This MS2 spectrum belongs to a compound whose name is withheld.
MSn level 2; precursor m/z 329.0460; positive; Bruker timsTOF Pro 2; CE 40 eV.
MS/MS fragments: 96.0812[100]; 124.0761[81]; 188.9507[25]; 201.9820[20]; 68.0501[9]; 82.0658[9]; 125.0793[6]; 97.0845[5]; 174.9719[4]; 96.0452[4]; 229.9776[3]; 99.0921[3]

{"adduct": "[M+H]+", "formula": "C14H14Cl2N2O3", "smiles": "O=C(NC1CC(=O)N(C2CC2)C1)c1c(O)cc(Cl)cc1Cl"}
